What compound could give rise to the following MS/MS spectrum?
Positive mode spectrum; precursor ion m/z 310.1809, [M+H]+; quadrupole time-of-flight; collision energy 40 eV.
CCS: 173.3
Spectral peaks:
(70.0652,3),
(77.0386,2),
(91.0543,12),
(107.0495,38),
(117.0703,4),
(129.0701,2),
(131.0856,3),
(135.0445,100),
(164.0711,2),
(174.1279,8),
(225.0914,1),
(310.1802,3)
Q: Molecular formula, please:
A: C20H23NO2
Q: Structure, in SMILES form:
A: c1cc(C(=O)O)ccc1CN1CCCC1CCc1ccccc1
